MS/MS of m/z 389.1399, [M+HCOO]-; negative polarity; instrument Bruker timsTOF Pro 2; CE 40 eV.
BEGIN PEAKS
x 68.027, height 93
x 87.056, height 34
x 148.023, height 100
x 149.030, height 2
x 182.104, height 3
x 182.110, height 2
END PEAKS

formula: C16H20N6OS
fragments: 182.104 C7H12N5O-; 148.023 C8H6NS-; 87.056 C3H7N2O-; 68.027 C2H2N3-
smiles: CN(CCn1cnnc1)CC(=O)NCCc1nc2ccccc2s1
name: N-[2-(1,3-benzothiazol-2-yl)ethyl]-2-{methyl[2-(4H-1,2,4-triazol-4-yl)ethyl]amino}acetamide
